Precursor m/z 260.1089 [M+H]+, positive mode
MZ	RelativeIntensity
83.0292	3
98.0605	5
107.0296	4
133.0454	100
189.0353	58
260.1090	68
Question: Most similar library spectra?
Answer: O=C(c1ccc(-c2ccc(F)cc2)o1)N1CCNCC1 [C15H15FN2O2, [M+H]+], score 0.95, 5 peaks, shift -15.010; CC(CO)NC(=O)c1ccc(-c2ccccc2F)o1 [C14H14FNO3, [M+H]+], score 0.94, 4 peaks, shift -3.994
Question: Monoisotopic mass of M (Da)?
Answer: 259.1009
Question: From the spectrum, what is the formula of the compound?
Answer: C15H14FNO2
Question: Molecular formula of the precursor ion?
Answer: C15H15FNO2+
Question: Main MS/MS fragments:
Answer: 189.0353 C11H6FO2+, 133.0454 C9H6F+, 98.0605 C5H8NO+
Question: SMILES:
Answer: O=C(c1ccc(-c2ccccc2F)o1)N1CCCC1
Question: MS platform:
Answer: Bruker timsTOF Pro 2
Question: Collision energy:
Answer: 20/40/60 eV combined
Question: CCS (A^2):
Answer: 155.8
